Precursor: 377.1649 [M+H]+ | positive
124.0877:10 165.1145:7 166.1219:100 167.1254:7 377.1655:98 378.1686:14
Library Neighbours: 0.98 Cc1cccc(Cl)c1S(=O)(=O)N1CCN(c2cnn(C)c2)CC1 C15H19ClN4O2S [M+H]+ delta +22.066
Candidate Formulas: C12H23F3N4O6 (+1.7 ppm), C18H24N4O3S (+1.9 ppm), C14H26ClN6O2P (+8.7 ppm); 97 CHNOPSFCl formulas within 10 ppm
Formula: C18H24N4O3S
Precursor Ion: C18H25N4O3S+
Fragments: 165.1145 C8H13N4+, 124.0877 C6H10N3+
Groups: sulfonamide; benzene ring; piperazine; pyrazole
Smiles: Cn1cc(N2CCN(S(=O)(=O)c3cccc4c3OC(C)(C)C4)CC2)cn1
Instrument: Bruker timsTOF Pro 2
Collision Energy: 20 eV
Ccs: 188.9
